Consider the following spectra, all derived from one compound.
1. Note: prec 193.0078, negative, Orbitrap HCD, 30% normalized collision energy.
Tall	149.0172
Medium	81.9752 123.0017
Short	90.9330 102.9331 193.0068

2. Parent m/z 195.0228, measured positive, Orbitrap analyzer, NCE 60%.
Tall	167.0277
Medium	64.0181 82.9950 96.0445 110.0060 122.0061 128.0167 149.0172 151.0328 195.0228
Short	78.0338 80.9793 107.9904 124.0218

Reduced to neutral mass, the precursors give 194.0151 from 193.0078 as [M-H]-, 194.0155 from 195.0228 as [M+H]+.
Deduce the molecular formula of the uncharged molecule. C8H6N2O2S
Q: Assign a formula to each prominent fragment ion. from the [M+H]+ precursor, 167.0277 C7H7N2OS+; 151.0328 C7H7N2S+; 149.0172 C7H5N2S+
Suggested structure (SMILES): n1cc(C(=O)O)cc2c(C)nsc12
